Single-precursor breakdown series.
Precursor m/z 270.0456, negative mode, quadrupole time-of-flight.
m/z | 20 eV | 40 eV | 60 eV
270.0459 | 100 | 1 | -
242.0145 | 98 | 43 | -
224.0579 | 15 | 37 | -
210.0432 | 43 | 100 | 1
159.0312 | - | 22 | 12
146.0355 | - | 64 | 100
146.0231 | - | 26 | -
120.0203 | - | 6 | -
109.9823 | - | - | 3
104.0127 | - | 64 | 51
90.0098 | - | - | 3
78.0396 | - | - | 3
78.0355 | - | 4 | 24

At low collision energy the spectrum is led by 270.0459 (C12H8N5OS-); at high energy, 146.0355 (C7H4N3O-) takes over.
So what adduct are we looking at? [M-H]-
Formula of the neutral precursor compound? C12H9N5OS
Best-matching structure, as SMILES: N#Cc1c(NC(=O)c2ccncc2)nc2n1CCS2
